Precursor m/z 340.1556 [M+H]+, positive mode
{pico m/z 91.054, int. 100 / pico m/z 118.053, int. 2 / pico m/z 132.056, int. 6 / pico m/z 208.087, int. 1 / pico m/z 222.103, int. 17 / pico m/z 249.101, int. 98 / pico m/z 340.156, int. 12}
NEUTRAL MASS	339.1484
FORMULA	C21H17N5
FRAGMENTS	249.101 C14H11N5+, 91.054 C7H7+
SMILES	c1cccc(Cn2c3ccccc3n3c(Nc4ccccc4)nnc23)c1
INSTRUMENT	Orbitrap ID-X
COLLISION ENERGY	45% (normalized)
